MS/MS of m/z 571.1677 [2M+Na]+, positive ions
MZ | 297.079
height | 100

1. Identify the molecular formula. C13H14N4OS
2. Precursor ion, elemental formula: C26H28N8NaO2S2+
3. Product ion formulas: 297.079 C13H14N4NaOS+
4. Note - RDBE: 9
5. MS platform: Bruker timsTOF Pro 2
6. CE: 20/40 eV combined
7. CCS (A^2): 222.9
